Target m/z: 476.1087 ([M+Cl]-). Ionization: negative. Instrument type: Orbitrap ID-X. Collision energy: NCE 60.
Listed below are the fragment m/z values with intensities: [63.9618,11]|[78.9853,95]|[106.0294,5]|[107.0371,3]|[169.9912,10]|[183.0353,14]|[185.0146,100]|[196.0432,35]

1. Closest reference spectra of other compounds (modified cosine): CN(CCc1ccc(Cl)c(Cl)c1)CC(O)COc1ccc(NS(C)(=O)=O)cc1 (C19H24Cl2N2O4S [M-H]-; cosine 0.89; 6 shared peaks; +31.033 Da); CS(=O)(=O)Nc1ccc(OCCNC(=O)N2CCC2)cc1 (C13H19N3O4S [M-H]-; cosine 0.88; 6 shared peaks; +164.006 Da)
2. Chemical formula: C19H27N3O5S2
3. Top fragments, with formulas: 196.0432 C9H10NO2S-, 169.9912 C6H4NO3S-, 106.0294 C6H4NO-, 78.9853 CH3O2S-, 63.9618 O2S-
4. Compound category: Sulfanilides
5. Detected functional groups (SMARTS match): tertiary amine, aniline nitrogen, sulfonamide, benzene ring
6. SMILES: CS(=O)(=O)Nc1ccc(CCN(C)CCOc2ccc(NS(C)(=O)=O)cc2)cc1
7. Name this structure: Dofetilide
